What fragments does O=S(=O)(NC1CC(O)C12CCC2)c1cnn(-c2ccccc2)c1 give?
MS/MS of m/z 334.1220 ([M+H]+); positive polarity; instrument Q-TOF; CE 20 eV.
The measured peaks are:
strong (>30%): 207.0231 [C9H7N2O2S+] 334.1232 [C16H20N3O3S+]
medium (5-30%): 108.0818 [C7H10N+] 145.0767 [C9H9N2+] 224.0502 [C9H10N3O2S+]
weak (<5%): 93.0708 [C7H9+] 104.0503 143.0606 [C9H7N2+] 316.1119 [C16H18N3O2S+]
